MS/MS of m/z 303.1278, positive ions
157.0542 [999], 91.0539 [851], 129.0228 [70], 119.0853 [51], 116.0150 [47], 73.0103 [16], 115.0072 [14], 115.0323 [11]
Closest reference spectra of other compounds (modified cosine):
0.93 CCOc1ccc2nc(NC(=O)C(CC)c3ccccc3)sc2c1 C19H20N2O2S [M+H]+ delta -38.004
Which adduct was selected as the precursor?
[M+H]+
Neutral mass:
302.1201
From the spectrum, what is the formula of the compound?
C15H18N4OS
Formula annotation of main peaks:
157.0542 C5H9N4S+, 129.0228 C3H5N4S+, 119.0853 C9H11+, 116.0150 C2H4N4S+, 91.0539 C7H7+
Suggested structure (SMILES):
CCC(C(=O)Nc1nnc2n1CCCS2)c1ccccc1
Instrument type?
Orbitrap ID-X
Which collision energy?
NCE 60%
